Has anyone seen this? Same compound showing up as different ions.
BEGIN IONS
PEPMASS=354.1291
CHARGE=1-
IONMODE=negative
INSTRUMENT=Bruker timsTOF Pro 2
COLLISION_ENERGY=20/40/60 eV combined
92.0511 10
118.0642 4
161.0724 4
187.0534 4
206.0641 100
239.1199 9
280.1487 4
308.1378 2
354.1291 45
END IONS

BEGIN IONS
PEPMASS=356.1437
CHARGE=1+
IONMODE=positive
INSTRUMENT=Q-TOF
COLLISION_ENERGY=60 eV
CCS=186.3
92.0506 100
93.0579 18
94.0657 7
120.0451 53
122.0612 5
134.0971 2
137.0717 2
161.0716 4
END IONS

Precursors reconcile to 355.1364 from 354.1291 as [M-H]-; 355.1364 from 356.1437 as [M+H]+.
formula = C19H21N3O2S
fragments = from the [M+H]+ precursor, 122.0612 C7H8NO+, 120.0451 C7H6NO+, 94.0657 C6H8N+, 93.0579 C6H7N+, 92.0506 C6H6N+
smiles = C1(C(=O)Nc2ccc(C)c(C)c2)CSCN1C(=O)c1ccc(C)nc1
